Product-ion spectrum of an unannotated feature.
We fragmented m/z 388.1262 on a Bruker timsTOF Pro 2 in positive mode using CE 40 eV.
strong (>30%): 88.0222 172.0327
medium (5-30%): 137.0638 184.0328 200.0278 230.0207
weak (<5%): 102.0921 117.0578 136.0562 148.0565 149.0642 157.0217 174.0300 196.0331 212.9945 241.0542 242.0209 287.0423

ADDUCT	[M+H]+
FORMULA	C17H23ClFN3O2S
GROUPS	amide, secondary amine, tertiary amine, thioether, benzene ring, morpholine, aryl fluoride
SMILES	CC1CN(C(CNC(=O)C2CSCN2)c2c(F)cccc2Cl)CCO1
